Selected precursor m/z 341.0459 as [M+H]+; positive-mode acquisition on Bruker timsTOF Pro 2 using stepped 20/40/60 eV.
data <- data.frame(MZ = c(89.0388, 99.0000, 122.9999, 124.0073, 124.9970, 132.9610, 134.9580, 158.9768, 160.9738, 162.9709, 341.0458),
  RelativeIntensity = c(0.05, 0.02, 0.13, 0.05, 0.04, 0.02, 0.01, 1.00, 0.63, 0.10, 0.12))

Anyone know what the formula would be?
C15H14Cl2N2O3
Best-matching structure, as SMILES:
c1cc(Cn2cc(NC(=O)COC)ccc2=O)cc(Cl)c1Cl
